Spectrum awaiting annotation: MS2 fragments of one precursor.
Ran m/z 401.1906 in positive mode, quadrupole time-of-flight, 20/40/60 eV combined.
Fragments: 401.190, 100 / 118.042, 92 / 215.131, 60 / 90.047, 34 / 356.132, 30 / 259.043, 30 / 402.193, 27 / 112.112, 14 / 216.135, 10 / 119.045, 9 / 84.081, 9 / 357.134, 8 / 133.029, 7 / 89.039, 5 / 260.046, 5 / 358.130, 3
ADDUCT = [M+H]+
NEUTRAL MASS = 400.1821
PRECURSOR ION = C22H29N2O3S+
FRAGMENTS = 356.132 C20H22NO3S+; 259.043 C14H11O3S+; 215.131 C14H17NO+; 118.042 C8H6O+; 90.047 C7H6+
NEUTRAL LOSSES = C2H7N (dimethylamine or ethylamine) to 356.132
FORMULA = C22H28N2O3S
RDBE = 10
GROUPS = amide, tertiary amine, benzene ring
SMILES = CN(CC1(N(C)C)CCC1)C(=O)c1ccc(CS(=O)(=O)c2ccccc2)cc1
